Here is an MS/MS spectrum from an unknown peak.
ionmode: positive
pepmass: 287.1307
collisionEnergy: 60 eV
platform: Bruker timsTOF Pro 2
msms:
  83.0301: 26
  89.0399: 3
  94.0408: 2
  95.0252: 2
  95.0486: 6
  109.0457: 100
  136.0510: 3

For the [M+H]+ case the neutral comes to 287.1307 - 1.0073 = 286.1234 Da.
Accurate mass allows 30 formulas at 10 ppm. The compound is C15H15FN4O (+1.5 ppm, 10 rings plus double bonds).
Peak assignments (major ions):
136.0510 C6H6N3O+, loss of C9H10FN
109.0457 C7H6F+, loss of C8H10N4O; fluorobenzyl
Fragment-to-structure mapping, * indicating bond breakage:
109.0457 *Cc1ccc(F)cc1
Result: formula C15H15FN4O, SMILES c1(N)ncncc1C(=O)N(Cc1ccc(F)cc1)C1CC1
